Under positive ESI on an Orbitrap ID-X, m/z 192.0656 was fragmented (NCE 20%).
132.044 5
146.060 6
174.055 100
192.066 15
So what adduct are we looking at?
[M+H]+
What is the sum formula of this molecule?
C10H9NO3
Parent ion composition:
C10H10NO3+
Deduced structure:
O=C(O)CCc1nc2ccccc2o1
Identify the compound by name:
3-(1,3-benzoxazol-2-yl)propanoic acid
